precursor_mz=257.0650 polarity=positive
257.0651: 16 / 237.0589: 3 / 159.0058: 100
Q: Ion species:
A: [M+H]+
Q: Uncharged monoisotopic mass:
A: 256.0572
Q: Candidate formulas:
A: C6H13ClN4O5 (+1.1 ppm), C10H7F3N4O (+2.1 ppm), C12H16O2S2 (-5.7 ppm), C9H11F3O5 (+7.3 ppm), C12H8N4O3 (-7.5 ppm); 25 CHNOPSFCl formulas within 10 ppm
Q: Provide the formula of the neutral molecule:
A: C10H7F3N4O
Q: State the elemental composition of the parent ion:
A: C10H8F3N4O+
Q: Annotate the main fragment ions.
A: 159.0058 C7H2F3O+
Q: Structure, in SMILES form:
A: c1(F)ccc(F)c(F)c1C(=O)Nc1n[nH]c(C)n1
Q: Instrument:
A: Bruker timsTOF Pro 2
Q: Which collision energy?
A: 20 eV
Q: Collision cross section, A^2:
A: 150.9
